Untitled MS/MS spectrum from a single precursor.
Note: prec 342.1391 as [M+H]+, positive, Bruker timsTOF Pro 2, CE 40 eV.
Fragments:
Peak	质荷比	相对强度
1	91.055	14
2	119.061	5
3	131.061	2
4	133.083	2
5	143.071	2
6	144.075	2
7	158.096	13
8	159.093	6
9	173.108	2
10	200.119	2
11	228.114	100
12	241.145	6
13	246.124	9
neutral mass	341.1310
precursor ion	C17H20N5OS+
fragments	241.145 C14H17N4+, 228.114 C13H14N3O+, 91.055 C7H7+
diagnostic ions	91.055 = benzyl/tropylium
formula	C17H19N5OS
rdbe	11
smiles	Cc1nc(C(=O)N(C)c2nccs2)nn1-c1ccccc1C(C)C
